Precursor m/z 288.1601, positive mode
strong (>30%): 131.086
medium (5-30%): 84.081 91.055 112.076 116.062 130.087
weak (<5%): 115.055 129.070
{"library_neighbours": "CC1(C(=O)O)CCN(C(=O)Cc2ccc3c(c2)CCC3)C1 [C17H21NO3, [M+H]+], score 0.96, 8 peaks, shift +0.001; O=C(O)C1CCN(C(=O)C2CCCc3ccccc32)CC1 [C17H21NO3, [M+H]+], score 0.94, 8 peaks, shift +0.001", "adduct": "[M+H]+", "formula": "C17H21NO3", "precursor_ion": "C17H22NO3+", "fragments": "131.086 C10H11+; 130.087 C6H12NO2+; 112.076 C6H10NO+; 91.055 C7H7+; 84.081 C5H10N+", "smiles": "O=C(O)C1CCCN(C(=O)Cc2ccc3c(c2)CCC3)C1", "instrument": "Bruker timsTOF Pro 2", "collision_energy": "40 eV", "ccs": "169.3"}
